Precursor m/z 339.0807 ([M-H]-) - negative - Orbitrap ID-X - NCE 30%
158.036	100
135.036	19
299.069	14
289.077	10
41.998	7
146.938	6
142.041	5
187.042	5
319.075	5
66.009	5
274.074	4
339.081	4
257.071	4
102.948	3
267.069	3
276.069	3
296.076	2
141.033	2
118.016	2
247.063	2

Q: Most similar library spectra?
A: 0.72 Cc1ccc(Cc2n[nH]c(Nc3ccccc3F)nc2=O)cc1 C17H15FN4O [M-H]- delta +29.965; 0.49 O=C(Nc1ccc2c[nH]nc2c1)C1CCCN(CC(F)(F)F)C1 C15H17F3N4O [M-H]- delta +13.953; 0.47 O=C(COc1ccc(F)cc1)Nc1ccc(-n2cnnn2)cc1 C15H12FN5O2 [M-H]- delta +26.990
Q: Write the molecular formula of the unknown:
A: C16H10F2N6O
Q: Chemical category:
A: Aniline and substituted anilines
Q: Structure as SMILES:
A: Fc1ccccc1Nc1nc2nonc2nc1Nc1ccccc1F
